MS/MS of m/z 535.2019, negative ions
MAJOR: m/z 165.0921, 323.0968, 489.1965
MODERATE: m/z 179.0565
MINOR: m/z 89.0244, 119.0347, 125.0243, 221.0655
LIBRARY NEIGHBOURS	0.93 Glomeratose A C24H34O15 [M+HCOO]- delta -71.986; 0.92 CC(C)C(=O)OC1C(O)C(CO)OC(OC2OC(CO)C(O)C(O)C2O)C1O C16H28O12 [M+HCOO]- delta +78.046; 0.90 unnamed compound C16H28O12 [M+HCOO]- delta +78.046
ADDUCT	[M+HCOO]-
FORMULA	C22H34O12
SMILES	CC1=C(C(=O)OC2OC(COC3OC(CO)C(O)C(O)C3O)C(O)C(O)C2O)C(C)(C)CC=C1
NAME	jasminoside R
REPORTED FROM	Gardenia jasminoides
INSTRUMENT	Orbitrap ID-X
COLLISION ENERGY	NCE 15
